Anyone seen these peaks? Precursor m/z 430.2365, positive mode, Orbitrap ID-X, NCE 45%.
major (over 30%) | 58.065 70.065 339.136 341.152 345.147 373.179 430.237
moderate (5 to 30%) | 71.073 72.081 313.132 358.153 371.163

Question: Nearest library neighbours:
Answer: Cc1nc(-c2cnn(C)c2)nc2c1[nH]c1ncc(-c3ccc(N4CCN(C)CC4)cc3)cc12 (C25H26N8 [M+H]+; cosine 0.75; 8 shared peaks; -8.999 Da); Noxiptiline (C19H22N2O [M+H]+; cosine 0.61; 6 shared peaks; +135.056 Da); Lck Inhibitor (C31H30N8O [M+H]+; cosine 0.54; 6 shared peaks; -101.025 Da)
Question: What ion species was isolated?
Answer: [M+H]+
Question: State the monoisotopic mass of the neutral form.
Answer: 429.2277
Question: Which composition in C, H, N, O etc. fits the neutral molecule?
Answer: C24H27N7O
Question: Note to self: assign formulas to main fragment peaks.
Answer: 345.147 C19H17N6O+, 341.152 C20H17N6+, 339.136 C20H15N6+, 70.065 C4H8N+, 58.065 C3H8N+
Question: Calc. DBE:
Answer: 15
Question: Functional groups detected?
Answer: methoxy; tertiary amine; aniline nitrogen; benzene ring; pyridine; piperazine; pyrimidine
Question: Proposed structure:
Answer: COc1cc(N2CCN(C)CC2)ccc1Nc1nccc(-c2cn(C)c3cnccc23)n1
